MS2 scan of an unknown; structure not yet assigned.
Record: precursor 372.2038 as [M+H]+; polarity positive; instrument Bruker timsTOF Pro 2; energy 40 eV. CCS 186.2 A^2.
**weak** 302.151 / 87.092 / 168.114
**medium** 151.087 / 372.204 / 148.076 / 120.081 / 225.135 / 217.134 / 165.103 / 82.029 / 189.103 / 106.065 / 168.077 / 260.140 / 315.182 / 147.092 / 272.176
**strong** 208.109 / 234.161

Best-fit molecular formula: C19H25N5O3. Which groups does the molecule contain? amide; pyridine; pyrrolidine; pyrimidine. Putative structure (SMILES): Cc1cncc(CCC(=O)NC2CCN(c3cc(=O)n(C)c(=O)n3C)C2)c1.
